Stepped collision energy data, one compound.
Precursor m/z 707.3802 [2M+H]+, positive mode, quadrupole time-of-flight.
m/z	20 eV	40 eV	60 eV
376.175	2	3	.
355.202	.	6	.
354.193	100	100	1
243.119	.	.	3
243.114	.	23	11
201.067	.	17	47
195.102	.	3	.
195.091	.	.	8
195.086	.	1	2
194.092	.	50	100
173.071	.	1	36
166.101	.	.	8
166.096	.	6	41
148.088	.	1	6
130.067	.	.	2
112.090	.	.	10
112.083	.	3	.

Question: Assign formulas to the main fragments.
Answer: 354.193 C19H24N5O2+, 243.114 C14H15N2O2+, 201.067 C11H9N2O2+, 173.071 C10H9N2O+, 166.096 C8H12N3O+
Question: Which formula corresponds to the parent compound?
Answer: C19H23N5O2
Question: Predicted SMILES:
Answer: c1cc(C(C)C)ccc1-c1noc(CCC(=O)Nc2cc(CC)n[nH]2)n1
Question: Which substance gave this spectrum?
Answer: N-(3-ethyl-1H-pyrazol-5-yl)-3-{3-[4-(propan-2-yl)phenyl]-1,2,4-oxadiazol-5-yl}propanamide
